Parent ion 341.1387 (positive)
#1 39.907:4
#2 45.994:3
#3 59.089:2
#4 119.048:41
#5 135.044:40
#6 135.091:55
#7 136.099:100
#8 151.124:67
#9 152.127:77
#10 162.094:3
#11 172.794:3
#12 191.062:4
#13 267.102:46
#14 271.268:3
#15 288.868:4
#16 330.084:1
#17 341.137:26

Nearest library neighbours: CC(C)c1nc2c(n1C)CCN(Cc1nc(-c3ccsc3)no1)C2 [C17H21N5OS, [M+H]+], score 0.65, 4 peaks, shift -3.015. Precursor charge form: [M+K]+. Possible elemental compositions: C8H24ClFN8O (+3.2 ppm), C16H22N4O2 (+4.2 ppm), C11H20F2N8 (-7.8 ppm); 18 CHNOPSFCl formulas within 10 ppm. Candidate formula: C16H22N4O2. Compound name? N-{[(2R,3S)-1-methyl-2-(1-methyl-1H-imidazol-5-yl)piperidin-3-yl]methyl}furan-3-carboxamide. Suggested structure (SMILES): CN1CCCC(CNC(=O)c2ccoc2)C1c1cncn1C. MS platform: Bruker timsTOF Pro 2. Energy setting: stepped 20/40/60 eV.
